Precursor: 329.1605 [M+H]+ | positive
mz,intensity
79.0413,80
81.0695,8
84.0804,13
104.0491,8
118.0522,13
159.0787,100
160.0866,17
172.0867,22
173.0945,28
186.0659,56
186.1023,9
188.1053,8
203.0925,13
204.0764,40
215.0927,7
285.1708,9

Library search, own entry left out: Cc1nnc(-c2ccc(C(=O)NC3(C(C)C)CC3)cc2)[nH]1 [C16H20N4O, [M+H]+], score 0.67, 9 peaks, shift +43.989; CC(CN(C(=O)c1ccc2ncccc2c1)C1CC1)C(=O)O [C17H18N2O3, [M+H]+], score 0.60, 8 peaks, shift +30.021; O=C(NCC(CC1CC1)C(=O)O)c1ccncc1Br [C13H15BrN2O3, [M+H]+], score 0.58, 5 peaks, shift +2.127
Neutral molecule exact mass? 328.1535
Which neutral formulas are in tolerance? C17H20N4O3 (-1.0 ppm), C9H24N6O5S (+1.0 ppm), C11H26Cl2N6O (-3.9 ppm); 23 CHNOPSFCl formulas within 5 ppm
MolecularFormula: C17H20N4O3
Any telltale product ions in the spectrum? 84.0804 = tetrahydropyridinium (piperidine type)
Proposed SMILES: Cn1nc(-c2ccncc2)cc1C(=O)N1CCCCC1CC(=O)O
MS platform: Orbitrap ID-X
Energy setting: NCE 60%
